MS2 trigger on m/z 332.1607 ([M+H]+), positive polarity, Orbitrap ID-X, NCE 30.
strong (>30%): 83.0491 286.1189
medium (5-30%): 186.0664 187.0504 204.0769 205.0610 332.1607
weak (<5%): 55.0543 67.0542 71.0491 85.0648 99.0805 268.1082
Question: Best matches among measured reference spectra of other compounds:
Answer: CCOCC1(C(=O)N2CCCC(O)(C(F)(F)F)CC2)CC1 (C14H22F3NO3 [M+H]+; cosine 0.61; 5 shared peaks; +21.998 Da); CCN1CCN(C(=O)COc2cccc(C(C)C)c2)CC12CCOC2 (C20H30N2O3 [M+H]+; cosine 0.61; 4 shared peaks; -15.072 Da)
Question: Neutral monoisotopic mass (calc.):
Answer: 331.1532
Question: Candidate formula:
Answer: C17H21N3O4
Question: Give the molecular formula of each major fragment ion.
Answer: 286.1189 C15H16N3O3+; 268.1082 C15H14N3O2+; 204.0769 C10H10N3O2+; 187.0504 C10H7N2O2+; 186.0664 C10H8N3O+; 85.0648 C5H9O+; 83.0491 C5H7O+; 55.0543 C4H7+
Question: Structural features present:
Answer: amide, pyridine, pyrimidine
Question: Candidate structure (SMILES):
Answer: CCOC1COCCC1NC(=O)c1cccn2c(=O)cc(C)nc12
